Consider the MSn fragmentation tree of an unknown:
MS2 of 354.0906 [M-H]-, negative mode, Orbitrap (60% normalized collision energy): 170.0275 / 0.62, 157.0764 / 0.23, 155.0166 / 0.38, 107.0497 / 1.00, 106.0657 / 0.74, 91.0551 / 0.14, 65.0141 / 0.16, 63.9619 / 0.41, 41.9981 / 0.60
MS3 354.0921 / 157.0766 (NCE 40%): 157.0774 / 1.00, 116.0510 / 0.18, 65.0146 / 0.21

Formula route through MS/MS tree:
C18H16N3O3S-, minus C8H7NO3S gives C10H9N2-
Formula	C18H17N3O3S
Smiles	Cc1ccc(S(=O)(=O)NC(=O)c2ccn(Cc3ccccc3)n2)cc1
